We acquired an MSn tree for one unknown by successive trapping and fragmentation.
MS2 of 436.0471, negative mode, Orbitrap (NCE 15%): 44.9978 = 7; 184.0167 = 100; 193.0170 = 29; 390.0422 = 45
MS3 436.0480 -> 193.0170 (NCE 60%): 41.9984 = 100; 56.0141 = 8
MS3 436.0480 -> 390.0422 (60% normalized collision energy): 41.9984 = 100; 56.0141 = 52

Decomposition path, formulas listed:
C19H16Cl2N3O5- -(C10H10ClNO4)-> C9H6ClN2O-
C19H16Cl2N3O5- -(CH2O2)-> C18H14Cl2N3O3-
Adduct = [M+HCOO]-
Formula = C18H15Cl2N3O3
Name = 4-chloro-N-{2-[3-(3-chlorophenyl)-1,2,4-oxadiazol-5-yl]ethyl}-3-methoxybenzamide
Smiles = COc1cc(C(=O)NCCc2nc(-c3cccc(Cl)c3)no2)ccc1Cl
